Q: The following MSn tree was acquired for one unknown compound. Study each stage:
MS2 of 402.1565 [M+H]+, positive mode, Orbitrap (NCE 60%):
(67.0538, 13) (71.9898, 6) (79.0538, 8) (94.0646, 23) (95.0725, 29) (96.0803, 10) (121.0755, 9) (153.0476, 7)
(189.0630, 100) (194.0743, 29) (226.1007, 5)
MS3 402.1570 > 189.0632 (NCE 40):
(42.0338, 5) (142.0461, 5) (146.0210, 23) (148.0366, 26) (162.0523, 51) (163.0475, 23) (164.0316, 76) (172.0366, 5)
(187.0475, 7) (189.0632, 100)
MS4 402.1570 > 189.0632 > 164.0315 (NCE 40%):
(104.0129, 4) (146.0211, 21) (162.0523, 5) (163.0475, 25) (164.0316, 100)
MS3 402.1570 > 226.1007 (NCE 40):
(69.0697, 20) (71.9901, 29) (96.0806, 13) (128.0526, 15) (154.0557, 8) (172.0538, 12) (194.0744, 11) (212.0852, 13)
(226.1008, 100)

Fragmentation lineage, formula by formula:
C17H23F3N5OS+ -(C9H15N3OS)-> C8H8F3N2+
C17H23F3N5OS+ -(C7H7F3N2)-> C10H16N3OS+
1. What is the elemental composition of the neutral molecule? C17H22F3N5OS
2. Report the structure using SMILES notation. C1CN(c2nc(COC)ns2)CCC1CN(C)c1cc(C(F)(F)F)ccn1
